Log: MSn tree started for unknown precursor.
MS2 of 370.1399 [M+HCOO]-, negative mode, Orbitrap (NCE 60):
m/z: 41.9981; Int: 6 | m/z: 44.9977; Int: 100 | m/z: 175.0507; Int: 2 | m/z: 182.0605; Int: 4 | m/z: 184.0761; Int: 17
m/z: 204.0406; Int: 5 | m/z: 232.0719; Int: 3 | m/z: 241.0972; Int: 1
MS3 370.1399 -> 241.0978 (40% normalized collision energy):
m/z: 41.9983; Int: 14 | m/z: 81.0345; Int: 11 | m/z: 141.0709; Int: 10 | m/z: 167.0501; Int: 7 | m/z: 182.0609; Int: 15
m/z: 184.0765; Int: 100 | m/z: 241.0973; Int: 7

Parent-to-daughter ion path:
C19H20N3O5- -(C5H7NO3)-> C14H13N2O2-
1. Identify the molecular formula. C18H19N3O3
2. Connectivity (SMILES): CNC(=O)c1cc(C(=O)NC2CC2)cn(Cc2ccccc2)c1=O
